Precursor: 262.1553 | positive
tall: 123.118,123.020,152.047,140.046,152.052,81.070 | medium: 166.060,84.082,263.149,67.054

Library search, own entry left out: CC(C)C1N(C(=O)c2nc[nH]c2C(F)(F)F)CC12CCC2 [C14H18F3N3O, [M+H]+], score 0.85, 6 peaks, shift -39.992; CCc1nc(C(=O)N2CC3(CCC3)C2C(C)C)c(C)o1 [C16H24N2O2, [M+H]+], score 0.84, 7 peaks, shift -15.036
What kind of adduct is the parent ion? [M+H]+
Which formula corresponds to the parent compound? C14H19N3O2
Which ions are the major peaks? 152.047 C6H6N3O2+, 123.118 C9H15+, 123.020 C5H3N2O2+
Identify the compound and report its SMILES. C1CC2(C1)CN(C(=O)c1ccc(=O)[nH]n1)C2C(C)C
Instrument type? Bruker timsTOF Pro 2
Which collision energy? 20 eV
CCS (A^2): 156.9
